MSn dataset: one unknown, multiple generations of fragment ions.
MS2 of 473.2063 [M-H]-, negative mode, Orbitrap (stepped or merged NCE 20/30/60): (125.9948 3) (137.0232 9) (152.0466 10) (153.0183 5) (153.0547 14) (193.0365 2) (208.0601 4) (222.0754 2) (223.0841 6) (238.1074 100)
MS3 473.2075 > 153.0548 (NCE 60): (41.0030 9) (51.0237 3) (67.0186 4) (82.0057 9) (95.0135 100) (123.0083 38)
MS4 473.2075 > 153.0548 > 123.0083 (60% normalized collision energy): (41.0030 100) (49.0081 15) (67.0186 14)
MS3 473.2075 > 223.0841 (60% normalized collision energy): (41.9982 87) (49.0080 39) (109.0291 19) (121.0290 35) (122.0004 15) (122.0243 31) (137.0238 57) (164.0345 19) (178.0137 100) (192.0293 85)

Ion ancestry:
C28H29N2O5- -(C20H20N2O2)-> C8H9O3- -(C2H6)-> C6H3O3-
C28H29N2O5- -(C17H16NO)-> C11H13NO4-
1. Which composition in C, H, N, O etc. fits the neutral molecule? C28H30N2O5
2. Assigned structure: CCN(C(=O)c1cc(OC)c(OC)c(OC)c1)C(c1ccc(OC)cc1)c1c[nH]c2ccccc12
